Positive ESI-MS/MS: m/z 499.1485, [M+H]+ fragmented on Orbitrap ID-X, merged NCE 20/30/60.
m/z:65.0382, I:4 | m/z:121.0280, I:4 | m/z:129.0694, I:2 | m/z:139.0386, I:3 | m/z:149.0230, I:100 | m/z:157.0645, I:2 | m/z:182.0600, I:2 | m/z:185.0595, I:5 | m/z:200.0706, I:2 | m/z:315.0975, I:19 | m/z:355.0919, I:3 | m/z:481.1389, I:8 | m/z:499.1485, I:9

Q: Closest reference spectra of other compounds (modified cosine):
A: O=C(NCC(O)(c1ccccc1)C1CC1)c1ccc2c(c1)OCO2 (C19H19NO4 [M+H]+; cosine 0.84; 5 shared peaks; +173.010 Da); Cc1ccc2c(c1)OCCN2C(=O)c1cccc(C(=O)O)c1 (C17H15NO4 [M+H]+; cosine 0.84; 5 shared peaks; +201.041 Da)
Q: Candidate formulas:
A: C13H20F6N8O6 (+0.4 ppm), C21H33ClFO6PS (+0.8 ppm), C26H21F3N2O5 (+1.9 ppm), C28H22N2O7 (-3.0 ppm); 223 CHNOPSFCl formulas within 5 ppm
Q: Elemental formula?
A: C28H22N2O7
Q: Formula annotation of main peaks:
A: 481.1389 C28H21N2O6+; 315.0975 C16H15N2O5+; 149.0230 C8H5O3+
Q: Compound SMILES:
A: COc1cc(C=NNC(=O)COc2cccc3ccccc23)ccc1OC(=O)c1ccc2c(c1)OCO2
